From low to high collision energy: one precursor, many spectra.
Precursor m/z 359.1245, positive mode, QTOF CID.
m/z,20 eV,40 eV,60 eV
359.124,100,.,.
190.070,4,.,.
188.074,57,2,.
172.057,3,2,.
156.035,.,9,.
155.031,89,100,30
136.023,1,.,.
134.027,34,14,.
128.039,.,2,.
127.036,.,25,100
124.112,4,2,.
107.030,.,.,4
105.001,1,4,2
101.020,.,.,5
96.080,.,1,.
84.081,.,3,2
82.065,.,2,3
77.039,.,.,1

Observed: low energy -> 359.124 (C16H21F2N2O3S+) base peak; high energy -> 127.036 (C7H5F2+) base peak.
{"adduct": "[M+H]+", "formula": "C16H20F2N2O3S", "smiles": "O=C(NC1CCN(S(=O)(=O)C2CC2)CC1)c1ccc(C(F)F)cc1"}
